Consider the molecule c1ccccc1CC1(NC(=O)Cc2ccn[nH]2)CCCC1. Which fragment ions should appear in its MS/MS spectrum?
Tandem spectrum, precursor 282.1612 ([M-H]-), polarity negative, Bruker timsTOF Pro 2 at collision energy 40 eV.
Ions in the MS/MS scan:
81.0470:1.00 <C4H5N2->
91.0559:0.14 <C7H7->
107.0248:0.10 <C5H3N2O->
124.0518:0.06 <C5H6N3O->
190.0970:0.05 <C10H12N3O->
